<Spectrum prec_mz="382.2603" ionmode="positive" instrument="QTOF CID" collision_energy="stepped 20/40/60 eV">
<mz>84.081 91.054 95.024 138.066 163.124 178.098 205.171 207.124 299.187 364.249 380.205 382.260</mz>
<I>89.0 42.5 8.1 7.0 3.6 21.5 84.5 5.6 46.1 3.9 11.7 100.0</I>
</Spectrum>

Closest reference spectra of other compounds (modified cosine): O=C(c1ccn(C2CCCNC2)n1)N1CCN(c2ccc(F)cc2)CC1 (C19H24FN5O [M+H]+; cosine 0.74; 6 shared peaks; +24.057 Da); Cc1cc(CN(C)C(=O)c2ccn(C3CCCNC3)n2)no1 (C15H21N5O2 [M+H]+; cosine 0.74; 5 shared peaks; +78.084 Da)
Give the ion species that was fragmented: [M+H]+
Formulas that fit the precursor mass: C22H31N5O (+0.4 ppm), C18H36FNO6 (+0.9 ppm), C21H35NO5 (+3.9 ppm), C18H39NO5S (-4.9 ppm); 23 CHNOPSFCl formulas within 10 ppm
Formula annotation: C22H31N5O
SMILES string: CC1CCN(C(=O)c2ccn(C3CCCNC3)n2)CCN1Cc1ccccc1
